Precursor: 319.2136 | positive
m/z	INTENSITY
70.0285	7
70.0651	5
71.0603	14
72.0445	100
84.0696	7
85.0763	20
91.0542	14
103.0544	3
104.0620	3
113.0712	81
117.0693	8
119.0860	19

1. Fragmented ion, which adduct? [M+H]+
2. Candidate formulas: C17H26N4O2 (+2.3 ppm), C16H31ClN2O2 (-3.4 ppm), C10H23FN10O (+7.2 ppm); 13 CHNOPSFCl formulas within 10 ppm
3. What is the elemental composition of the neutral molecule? C17H26N4O2
4. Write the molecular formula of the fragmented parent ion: C17H27N4O2+
5. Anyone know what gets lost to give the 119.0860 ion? C8H16N4O2
6. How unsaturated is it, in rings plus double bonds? 7
7. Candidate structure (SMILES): C(CNC(=O)N1CCN(C(=O)N(C)C)CC1)c1cccc(C)c1
8. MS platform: Bruker timsTOF Pro 2
9. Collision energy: 60 eV
10. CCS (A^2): 169.5
